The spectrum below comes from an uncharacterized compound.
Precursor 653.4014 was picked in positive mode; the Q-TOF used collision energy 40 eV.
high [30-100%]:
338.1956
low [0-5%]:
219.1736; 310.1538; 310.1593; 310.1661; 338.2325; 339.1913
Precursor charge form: [2M+Na]+. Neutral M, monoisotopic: 315.2059. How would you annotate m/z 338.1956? C17H25N5NaO+. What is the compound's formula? C17H25N5O. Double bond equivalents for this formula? 8. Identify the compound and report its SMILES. CCc1nnc(C23CCC2CCN3Cc2ccn(C(C)C)n2)o1.
